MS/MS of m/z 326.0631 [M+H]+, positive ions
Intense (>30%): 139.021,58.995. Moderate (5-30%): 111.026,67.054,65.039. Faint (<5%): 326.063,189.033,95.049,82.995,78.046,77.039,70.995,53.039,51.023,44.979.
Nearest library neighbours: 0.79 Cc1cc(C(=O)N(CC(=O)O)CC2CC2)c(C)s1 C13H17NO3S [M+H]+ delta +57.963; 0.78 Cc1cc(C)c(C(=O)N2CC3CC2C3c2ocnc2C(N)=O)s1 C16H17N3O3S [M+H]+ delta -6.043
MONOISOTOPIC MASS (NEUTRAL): 325.0555
Identify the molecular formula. C13H15N3O3S2
Give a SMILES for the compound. Cc1scc(C(=O)NS(=O)(=O)c2cnc3n2CCC3)c1C
Which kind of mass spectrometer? Orbitrap ID-X, MSn scans merged into one pseudo-MS2
Energy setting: merged NCE 15/20/40/60
